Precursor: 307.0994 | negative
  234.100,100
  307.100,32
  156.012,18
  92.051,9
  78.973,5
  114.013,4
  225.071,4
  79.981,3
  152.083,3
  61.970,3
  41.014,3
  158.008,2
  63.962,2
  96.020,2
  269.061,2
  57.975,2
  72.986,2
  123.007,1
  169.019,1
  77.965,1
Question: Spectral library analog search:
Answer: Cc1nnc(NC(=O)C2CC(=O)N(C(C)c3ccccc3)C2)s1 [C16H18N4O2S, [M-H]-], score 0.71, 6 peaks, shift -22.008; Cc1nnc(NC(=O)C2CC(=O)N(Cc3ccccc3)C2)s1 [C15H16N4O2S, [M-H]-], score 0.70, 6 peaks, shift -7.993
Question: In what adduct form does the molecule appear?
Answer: [M-H]-
Question: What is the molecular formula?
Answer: C12H16N6O2S
Question: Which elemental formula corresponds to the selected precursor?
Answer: C12H15N6O2S-
Question: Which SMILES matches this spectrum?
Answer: Cc1nnc(NC(=O)Cn2nc3n(c2=O)CCCCC3)s1
Question: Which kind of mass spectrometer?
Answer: Orbitrap ID-X, MSn scans merged into one pseudo-MS2
Question: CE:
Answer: NCE 20/40/45/60 merged
